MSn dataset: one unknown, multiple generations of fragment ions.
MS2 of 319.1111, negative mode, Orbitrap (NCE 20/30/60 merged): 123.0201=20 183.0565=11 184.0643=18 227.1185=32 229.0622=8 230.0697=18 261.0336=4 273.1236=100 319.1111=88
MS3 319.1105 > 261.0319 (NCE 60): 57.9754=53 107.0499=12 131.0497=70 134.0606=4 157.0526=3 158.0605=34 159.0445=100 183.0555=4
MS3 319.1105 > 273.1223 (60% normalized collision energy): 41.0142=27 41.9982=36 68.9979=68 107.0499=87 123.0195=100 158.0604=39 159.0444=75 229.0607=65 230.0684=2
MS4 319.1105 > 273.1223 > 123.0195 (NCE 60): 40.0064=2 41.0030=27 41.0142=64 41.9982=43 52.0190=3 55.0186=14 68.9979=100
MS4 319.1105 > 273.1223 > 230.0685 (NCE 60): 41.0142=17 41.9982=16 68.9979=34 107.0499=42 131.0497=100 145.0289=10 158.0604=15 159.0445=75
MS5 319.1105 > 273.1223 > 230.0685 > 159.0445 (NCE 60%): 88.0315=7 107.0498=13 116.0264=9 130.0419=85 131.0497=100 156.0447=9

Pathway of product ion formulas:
C16H19N2O3S- -(CH2S)-> C15H17N2O3- -(C10H14O)-> C5H3N2O2-
C16H19N2O3S- -(CH2S)-> C15H17N2O3- -(C3H7)-> C12H10N2O3-
Q: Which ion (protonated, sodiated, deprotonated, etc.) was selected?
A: [M-H]-
Q: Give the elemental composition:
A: C16H20N2O3S
Q: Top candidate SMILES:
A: CCCOc1ccc(Cc2c(O)nc(SC)[nH]c2=O)cc1C
